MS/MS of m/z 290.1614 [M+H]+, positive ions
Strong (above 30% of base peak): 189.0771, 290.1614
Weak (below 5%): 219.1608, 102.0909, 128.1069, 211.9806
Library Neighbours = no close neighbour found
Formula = C14H19N5O2
Precursor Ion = C14H20N5O2+
Fragments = 189.0771 C9H9N4O+
Rdbe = 8
Smiles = COCCN1CCN(c2nccc3c(=O)[nH]cnc23)CC1
Instrument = Orbitrap ID-X
Collision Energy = NCE 20%
